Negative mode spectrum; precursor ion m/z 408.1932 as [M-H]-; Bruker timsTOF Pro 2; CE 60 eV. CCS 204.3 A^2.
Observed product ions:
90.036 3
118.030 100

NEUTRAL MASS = 409.2002
PRECURSOR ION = C23H26N3O4-
FRAGMENTS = 118.030 C7H4NO-, 90.036 C6H4N-
FORMULA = C23H27N3O4
RDBE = 12
GROUPS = amide, tertiary amine, nitrile, benzene ring, morpholine, furan
SMILES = N#Cc1cccc(OCc2ccoc2C(=O)NCC2(N3CCOCC3)CCCC2)c1
NAME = 3-[(3-cyanophenoxy)methyl]-N-{[1-(morpholin-4-yl)cyclopentyl]methyl}furan-2-carboxamide
